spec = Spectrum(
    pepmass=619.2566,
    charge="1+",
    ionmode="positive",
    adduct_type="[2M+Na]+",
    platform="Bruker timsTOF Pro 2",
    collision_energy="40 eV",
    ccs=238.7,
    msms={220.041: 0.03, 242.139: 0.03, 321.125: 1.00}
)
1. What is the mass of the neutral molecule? 298.1351
2. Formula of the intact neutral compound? C14H22N2O3S
3. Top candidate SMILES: CC(C)CC(=O)NC(C)c1ccccc1NS(C)(=O)=O
4. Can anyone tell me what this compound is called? N-[1-(2-methanesulfonamidophenyl)ethyl]-3-methylbutanamide
